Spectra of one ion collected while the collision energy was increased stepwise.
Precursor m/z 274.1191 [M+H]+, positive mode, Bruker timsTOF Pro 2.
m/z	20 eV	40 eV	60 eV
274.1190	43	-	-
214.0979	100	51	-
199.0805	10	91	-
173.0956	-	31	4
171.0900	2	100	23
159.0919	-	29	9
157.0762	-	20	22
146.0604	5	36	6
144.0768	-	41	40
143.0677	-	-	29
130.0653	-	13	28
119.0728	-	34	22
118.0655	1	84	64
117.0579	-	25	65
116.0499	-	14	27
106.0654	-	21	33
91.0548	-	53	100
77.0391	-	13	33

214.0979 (C12H12N3O+) rules the low-energy spectrum, and 91.0548 (C7H7+) rules the high-energy one.
Question: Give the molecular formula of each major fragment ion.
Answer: 214.0979 C12H12N3O+, 159.0919 C10H11N2+, 157.0762 C10H9N2+, 146.0604 C9H8NO+, 130.0653 C9H8N+, 119.0728 C8H9N+, 118.0655 C8H8N+, 117.0579 C8H7N+
Question: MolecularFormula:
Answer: C14H15N3O3
Question: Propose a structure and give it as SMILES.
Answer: COCC(=O)Nc1ccc(Oc2ncccn2)cc1C
